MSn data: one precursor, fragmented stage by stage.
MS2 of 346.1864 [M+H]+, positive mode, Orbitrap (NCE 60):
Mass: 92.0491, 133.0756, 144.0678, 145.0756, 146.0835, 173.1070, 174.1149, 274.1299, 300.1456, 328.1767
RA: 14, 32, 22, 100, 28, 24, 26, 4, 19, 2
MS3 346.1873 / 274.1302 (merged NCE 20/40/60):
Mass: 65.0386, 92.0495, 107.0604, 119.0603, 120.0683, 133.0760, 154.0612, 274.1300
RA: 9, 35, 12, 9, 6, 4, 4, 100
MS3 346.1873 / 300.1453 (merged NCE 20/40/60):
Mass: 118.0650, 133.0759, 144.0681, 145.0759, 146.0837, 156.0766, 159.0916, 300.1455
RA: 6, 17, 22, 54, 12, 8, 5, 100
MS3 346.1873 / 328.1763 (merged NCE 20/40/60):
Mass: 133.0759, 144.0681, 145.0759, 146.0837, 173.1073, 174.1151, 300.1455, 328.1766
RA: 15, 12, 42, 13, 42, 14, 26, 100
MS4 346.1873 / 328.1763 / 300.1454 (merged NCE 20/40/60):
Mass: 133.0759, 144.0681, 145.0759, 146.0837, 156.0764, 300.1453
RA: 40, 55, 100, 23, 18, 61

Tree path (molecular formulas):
C17H24N5O3+, minus C4H8O gives C13H16N5O2+
C17H24N5O3+, minus C2H6O gives C15H18N5O2+
C17H24N5O3+, minus H2O gives C17H22N5O2+, minus C2H4 gives C15H18N5O2+
1. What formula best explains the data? C17H23N5O3
2. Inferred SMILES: COc1cc(OC)nc(NCc2ccnc(N3CCCC(O)C3)c2)n1
